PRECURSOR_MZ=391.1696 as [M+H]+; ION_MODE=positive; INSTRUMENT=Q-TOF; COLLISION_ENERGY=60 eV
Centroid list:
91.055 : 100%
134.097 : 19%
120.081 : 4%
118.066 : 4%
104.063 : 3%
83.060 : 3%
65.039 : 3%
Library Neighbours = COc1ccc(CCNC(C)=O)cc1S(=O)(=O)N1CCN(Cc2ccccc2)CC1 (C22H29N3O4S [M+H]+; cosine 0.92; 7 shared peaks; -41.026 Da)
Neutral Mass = 390.1613
Formula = C20H26N2O4S
Diagnostic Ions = 91.055 = benzyl/tropylium
Rdbe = 9
Smiles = COc1cc(S(=O)(=O)N2CCN(Cc3ccccc3)CC2)c(OC)cc1C
Name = 1-benzyl-4-(2,5-dimethoxy-4-methylbenzenesulfonyl)piperazine
